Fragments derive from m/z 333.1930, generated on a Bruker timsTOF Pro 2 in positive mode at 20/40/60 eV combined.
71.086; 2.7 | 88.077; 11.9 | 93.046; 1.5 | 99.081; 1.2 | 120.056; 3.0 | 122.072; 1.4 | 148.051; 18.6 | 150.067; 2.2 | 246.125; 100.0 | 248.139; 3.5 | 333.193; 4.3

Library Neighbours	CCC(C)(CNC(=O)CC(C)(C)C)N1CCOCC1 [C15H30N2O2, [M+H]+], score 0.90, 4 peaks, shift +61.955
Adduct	[M+H]+
Neutral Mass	332.1848
Formula	C17H24N4O3
Precursor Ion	C17H25N4O3+
Smiles	CCC(C)Cc1nc(-c2cc(CN3CCOCC3)c[nH]c2=O)no1
